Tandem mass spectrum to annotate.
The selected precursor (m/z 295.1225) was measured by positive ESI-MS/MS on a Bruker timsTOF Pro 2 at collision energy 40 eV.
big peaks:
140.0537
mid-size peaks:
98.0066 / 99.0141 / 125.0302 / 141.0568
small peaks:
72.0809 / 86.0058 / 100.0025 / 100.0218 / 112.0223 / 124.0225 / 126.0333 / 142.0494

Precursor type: [M+H]+
Which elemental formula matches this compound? C13H18N4O2S
What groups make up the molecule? urea; thiazole
Compound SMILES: CC(CC)(NC(=O)Nc1c(C)noc1C)c1nccs1
Identified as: 3-(3,5-dimethyl-1,2-oxazol-4-yl)-1-[2-(1,3-thiazol-2-yl)butan-2-yl]urea
